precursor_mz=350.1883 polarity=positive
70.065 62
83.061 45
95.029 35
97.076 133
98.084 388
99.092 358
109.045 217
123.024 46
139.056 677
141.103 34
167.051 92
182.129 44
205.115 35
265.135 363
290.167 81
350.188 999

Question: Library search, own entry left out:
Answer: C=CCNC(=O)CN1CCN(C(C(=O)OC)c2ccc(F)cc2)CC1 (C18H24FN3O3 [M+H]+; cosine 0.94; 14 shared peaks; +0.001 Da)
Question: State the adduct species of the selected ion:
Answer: [M+H]+
Question: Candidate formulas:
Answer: C13H28ClN7S (-1.5 ppm), C18H24FN3O3 (+2.4 ppm), C17H29ClFNO3 (-2.8 ppm); 39 CHNOPSFCl formulas within 10 ppm
Question: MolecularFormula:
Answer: C18H24FN3O3
Question: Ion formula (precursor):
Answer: C18H25FN3O3+
Question: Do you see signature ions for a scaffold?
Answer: 109.045 = fluorobenzyl
Question: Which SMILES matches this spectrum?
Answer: C(=O)(OC)C(c1ccc(F)cc1)N1CCN(CC(=O)NC2CC2)CC1
Question: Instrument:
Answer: Bruker timsTOF Pro 2
Question: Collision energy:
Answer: 20/40/60 eV combined
Question: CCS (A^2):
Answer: 182.7
